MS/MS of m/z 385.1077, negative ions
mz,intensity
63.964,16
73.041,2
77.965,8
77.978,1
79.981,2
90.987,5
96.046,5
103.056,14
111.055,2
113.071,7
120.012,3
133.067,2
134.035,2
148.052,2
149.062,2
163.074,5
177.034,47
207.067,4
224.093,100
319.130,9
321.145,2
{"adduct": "[M-H]-", "candidate_formulas": "C16H22N2O7S (+0.5 ppm), C22H20F2O2S (-0.6 ppm), C12H19ClN10OS (-0.7 ppm), C16H22F4O4S (-6.5 ppm), C15H15FN10S (-9.4 ppm); 153 CHNOPSFCl formulas within 10 ppm", "formula": "C16H22N2O7S", "fragments": "224.093 C11H14NO4-; 177.034 C5H9N2O3S-; 63.964 O2S-", "groups": "carboxylic acid; amide; methoxy; sulfonamide; benzene ring", "name": "3-(3,4-dimethoxyphenyl)-3-[2-(1,1-dioxo-1lambda6,2-thiazolidin-2-yl)acetamido]propanoic acid", "smiles": "COc1ccc(C(CC(=O)O)NC(=O)CN2CCCS2(=O)=O)cc1OC", "instrument": "Bruker timsTOF Pro 2", "collision_energy": "40 eV", "ccs": "189.3"}
